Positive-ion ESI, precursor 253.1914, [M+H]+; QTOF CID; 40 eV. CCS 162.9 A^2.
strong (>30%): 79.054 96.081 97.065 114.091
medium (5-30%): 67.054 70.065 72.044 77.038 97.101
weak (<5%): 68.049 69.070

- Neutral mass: 252.1838
- Precursor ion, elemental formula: C14H25N2O2+
- Annotate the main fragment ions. 114.091 C6H12NO+; 97.101 C7H13+; 97.065 C6H9O+; 96.081 C6H10N+; 79.054 C6H7+; 77.038 C6H5+; 72.044 C3H6NO+; 70.065 C4H8N+
- Which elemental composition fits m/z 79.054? C6H7+
- How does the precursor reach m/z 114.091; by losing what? C8H13NO
- State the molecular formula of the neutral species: C14H24N2O2
- Index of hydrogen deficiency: 4
- Functional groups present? urea
- Proposed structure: O=C(NC1CCCCCC1)NC1CC2CCC1O2
